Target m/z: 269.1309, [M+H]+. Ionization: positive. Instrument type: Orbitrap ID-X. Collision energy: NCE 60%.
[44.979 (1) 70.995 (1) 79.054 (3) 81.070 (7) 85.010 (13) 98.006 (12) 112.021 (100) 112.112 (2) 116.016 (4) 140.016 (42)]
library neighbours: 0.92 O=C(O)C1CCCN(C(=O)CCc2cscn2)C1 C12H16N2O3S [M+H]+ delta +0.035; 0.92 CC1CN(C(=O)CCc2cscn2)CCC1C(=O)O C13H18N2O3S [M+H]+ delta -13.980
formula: C13H20N2O2S
fragments: 140.016 C6H6NOS+; 112.021 C5H6NS+; 98.006 C4H4NS+; 81.070 C6H9+
smiles: CN(CC1(O)CCCC1)C(=O)CCc1cscn1
